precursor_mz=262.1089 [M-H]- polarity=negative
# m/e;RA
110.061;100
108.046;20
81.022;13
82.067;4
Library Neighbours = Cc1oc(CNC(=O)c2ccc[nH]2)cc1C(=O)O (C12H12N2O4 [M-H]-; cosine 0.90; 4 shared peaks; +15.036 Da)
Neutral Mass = 263.1158
Formula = C14H17NO4
Smiles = c1(CNC(=O)CC2C=CCC2)cc(C(=O)O)c(C)o1
Instrument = Bruker timsTOF Pro 2
Collision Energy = 40 eV
Ccs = 174.1
